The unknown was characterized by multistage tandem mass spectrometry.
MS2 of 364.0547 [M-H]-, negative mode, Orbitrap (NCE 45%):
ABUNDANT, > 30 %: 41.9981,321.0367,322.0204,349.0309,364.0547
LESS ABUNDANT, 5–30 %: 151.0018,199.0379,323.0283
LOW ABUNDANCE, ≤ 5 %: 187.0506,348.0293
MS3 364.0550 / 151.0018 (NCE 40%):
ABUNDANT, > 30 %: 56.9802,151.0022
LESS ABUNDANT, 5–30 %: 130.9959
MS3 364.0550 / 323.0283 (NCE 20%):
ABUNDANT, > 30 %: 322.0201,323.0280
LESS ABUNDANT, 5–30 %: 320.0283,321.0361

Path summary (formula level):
C19H11FN3O2S-, minus C11H7N3O2 gives C8H4FS-
C19H11FN3O2S-, minus C2H3N gives C17H8FN2O2S-
1. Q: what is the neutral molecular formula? C19H12FN3O2S
2. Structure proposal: CC1=NN=C(c2cc3c(F)cccc3s2)c2cc3oc(=O)[nH]c3cc2C1
3. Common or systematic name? Afizagabar
